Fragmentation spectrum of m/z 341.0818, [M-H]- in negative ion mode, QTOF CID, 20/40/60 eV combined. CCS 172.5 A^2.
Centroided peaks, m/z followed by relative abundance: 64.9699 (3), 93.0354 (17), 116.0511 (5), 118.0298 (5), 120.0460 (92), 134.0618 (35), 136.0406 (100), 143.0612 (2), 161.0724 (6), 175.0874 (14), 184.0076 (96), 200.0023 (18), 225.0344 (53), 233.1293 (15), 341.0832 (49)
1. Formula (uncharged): C14H18N2O6S
2. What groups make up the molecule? carboxylic acid, amide, sulfonamide, benzene ring, morpholine
3. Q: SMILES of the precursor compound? CC1(C)CN(S(=O)(=O)c2ccc(C(N)=O)cc2)C(C(=O)O)CO1
